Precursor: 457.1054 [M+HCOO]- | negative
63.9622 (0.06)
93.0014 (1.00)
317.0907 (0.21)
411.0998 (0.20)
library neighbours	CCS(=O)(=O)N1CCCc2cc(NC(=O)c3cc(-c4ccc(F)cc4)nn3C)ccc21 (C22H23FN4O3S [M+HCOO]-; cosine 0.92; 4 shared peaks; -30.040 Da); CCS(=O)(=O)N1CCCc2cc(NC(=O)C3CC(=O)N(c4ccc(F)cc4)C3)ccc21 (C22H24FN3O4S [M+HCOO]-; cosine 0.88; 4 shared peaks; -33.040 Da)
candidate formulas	C25H12N6O (-0.2 ppm), C19H19F3N2O3S (+0.8 ppm), C15H21N6O4PS (-2.6 ppm), C16H26ClF5S2 (-3.1 ppm); 120 CHNOPSFCl formulas within 5 ppm
formula	C19H19F3N2O3S
precursor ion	C20H20F3N2O5S-
neutral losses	CH2O2 (formic acid from the adduct) to 411.0998
smiles	CCS(=O)(=O)N1CCCc2cc(NC(=O)c3ccccc3C(F)(F)F)ccc21
instrument	Orbitrap ID-X
collision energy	NCE 20%
